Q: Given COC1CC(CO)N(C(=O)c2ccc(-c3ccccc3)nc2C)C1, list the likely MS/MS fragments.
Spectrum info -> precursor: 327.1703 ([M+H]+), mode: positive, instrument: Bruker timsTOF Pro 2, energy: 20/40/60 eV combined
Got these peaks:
          MZ    Intensity
=========================
    327.1725          100
    168.0816           46
    196.0770           41
    141.0705           16
    167.0739           15
    198.0926            7
    115.0547            5
    170.0970            3
